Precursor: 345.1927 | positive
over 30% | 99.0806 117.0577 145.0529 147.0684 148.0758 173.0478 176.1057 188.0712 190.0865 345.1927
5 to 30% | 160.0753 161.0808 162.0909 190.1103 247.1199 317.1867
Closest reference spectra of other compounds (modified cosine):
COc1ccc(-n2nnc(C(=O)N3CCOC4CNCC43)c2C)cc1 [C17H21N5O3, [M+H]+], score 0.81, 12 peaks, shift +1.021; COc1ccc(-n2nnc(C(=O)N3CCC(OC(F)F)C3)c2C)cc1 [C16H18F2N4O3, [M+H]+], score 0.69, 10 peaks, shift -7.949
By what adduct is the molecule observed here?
[M+H]+
Best-fit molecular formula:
C18H24N4O3
Assigned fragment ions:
147.0684 C7H7N4+, 145.0529 C7H5N4+, 99.0806 C6H11O+
Structure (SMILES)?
COc1ccc(-n2nnc(C(=O)N(C)C(C)C3CCCO3)c2C)cc1
Instrument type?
Bruker timsTOF Pro 2
CE:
20/40/60 eV combined
Collision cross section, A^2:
185.4
